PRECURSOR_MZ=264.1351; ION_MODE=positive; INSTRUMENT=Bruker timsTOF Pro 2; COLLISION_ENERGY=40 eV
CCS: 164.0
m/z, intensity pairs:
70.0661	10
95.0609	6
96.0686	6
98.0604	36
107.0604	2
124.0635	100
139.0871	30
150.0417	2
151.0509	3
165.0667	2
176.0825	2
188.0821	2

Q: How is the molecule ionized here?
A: [M+H]+
Q: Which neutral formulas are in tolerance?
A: C13H17N3O3 (+3.2 ppm), C11H19F2N3S (+4.0 ppm), C7H18N7O2P (+7.1 ppm); 12 CHNOPSFCl formulas within 10 ppm
Q: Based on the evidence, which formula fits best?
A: C13H17N3O3
Q: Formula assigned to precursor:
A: C13H18N3O3+
Q: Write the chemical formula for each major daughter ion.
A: 139.0871 C7H11N2O+, 124.0635 C6H8N2O+, 98.0604 C5H8NO+
Q: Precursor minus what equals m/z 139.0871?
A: C6H7NO2
Q: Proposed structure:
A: COc1ncc(C)cc1NC(=O)C1CCCC(=O)N1
